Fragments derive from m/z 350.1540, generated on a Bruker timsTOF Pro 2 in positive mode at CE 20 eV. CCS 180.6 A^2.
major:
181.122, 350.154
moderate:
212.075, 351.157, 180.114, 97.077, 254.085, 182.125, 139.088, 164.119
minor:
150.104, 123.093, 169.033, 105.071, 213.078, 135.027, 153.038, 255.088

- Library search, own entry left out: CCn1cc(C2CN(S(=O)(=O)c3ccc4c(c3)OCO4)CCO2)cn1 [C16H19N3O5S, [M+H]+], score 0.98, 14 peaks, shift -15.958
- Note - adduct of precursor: [M+H]+
- Formula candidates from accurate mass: C17H23N3O3S (+2.0 ppm), C10H17F6N7 (+5.0 ppm), C9H19F4N7O3 (-5.2 ppm), C10H20FN9O2S (+6.5 ppm), C10H23F3N5O3P (-6.7 ppm); 61 CHNOPSFCl formulas within 10 ppm
- Molecular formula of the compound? C17H23N3O3S
- Substructures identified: sulfonamide; benzene ring; morpholine; pyrazole
- Annotated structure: CCc1ccccc1S(=O)(=O)N1CCOC(c2cnn(CC)c2)C1
- Name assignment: 2-(1-ethyl-1H-pyrazol-4-yl)-4-(2-ethylbenzenesulfonyl)morpholine
